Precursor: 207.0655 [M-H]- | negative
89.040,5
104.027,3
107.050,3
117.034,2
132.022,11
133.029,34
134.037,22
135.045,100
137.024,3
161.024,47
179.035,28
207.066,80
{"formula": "C11H12O4", "fragments": "179.035 C9H7O4-, 161.024 C9H5O3-, 135.045 C8H7O2-, 134.037 C8H6O2-, 133.029 C8H5O2-", "diagnostic_ions": "179.035 = caffeate", "smiles": "CCOC(=O)C=Cc1ccc(O)c(O)c1", "name": "Ethyl caffeate", "reported_from": "Solanum melongena, Vincetoxicum shaanxiense, Ligularia veitchiana and others", "instrument": "Orbitrap ID-X, MSn scans merged into one pseudo-MS2", "collision_energy": "merged NCE 20/30/40/60"}
